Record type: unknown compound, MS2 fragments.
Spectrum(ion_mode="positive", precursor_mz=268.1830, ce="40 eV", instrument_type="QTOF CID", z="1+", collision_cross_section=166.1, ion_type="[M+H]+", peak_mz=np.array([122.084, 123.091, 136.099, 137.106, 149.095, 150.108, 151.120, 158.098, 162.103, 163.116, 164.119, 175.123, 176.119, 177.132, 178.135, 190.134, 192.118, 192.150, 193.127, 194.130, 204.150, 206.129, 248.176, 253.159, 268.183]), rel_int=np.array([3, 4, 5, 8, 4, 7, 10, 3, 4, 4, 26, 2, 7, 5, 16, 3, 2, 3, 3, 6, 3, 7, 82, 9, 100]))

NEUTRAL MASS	267.1747
PRECURSOR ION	C14H23FN3O+
FRAGMENTS	253.159 C13H20FN3O+, 248.176 C14H22N3O+, 206.129 C11H16N3O+, 194.130 C10H16N3O+, 176.119 C10H14N3+, 162.103 C9H12N3+, 137.106 C8H13N2+, 136.099 C8H12N2+
NEUTRAL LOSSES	CH3 (a methyl radical) to 253.159, FH (hydrogen fluoride) to 248.176
FORMULA	C14H22FN3O
RDBE	5
GROUPS	aniline nitrogen, morpholine, pyrimidine
SMILES	CCc1cc(N2CCOC(CCF)C2)nc(CC)n1
NAME	4-(2,6-diethylpyrimidin-4-yl)-2-(2-fluoroethyl)morpholine
